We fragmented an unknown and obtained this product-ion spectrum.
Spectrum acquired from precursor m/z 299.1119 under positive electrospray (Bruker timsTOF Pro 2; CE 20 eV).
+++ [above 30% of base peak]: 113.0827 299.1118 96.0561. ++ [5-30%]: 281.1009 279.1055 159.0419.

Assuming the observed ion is [M+H]+, M is 299.1119 - 1.0073 = 298.1046 Da.
Accurate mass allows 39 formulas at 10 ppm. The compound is C13H13F3N4O (+1.6 ppm, 8 rings plus double bonds).
Explaining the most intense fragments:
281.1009 C13H12F3N4+, loss of water (H2O)
279.1055 C13H13F2N4O+, loss of hydrogen fluoride (FH)
159.0419 C8H6F3+, loss of C5H8N4O
113.0827 C4H9N4+, loss of C9H5F3O
96.0561 C4H6N3+, loss of C9H8F3NO
Substructures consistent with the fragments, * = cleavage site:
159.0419 *Cc1cccc(C(F)(F)F)c1
113.0827 *NCc1n[nH]c(C)n1
96.0561 *Cc1n[nH]c(C)n1
Hit: N-[(5-methyl-1H-1,2,4-triazol-3-yl)methyl]-2-[3-(trifluoromethyl)phenyl]acetamide, C13H13F3N4O, Cc1nc(CNC(=O)Cc2cccc(C(F)(F)F)c2)n[nH]1
